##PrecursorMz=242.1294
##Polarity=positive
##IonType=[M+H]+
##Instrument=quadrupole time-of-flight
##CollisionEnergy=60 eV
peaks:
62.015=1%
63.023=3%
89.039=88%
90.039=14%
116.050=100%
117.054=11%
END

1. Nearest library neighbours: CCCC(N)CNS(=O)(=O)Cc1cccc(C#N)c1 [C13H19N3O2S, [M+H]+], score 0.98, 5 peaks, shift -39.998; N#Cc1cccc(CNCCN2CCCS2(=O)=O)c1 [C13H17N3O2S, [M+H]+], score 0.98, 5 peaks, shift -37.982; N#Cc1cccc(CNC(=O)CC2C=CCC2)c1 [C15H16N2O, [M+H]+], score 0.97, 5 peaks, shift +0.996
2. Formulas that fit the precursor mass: C6H17ClFN7 (+1.3 ppm), C14H15N3O (+2.5 ppm), C13H20ClNO (-5.1 ppm), C6H19N5O3S (+5.2 ppm), C9H21FNO3P (-9.1 ppm); 11 CHNOPSFCl formulas within 10 ppm
3. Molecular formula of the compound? C14H15N3O
4. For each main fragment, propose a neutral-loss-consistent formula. 116.050 C8H6N+; 89.039 C7H5+
5. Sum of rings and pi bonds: 9
6. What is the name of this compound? 2-({methyl[(5-methyl-1,2-oxazol-3-yl)methyl]amino}methyl)benzonitrile
7. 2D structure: Cc1cc(CN(C)Cc2ccccc2C#N)no1
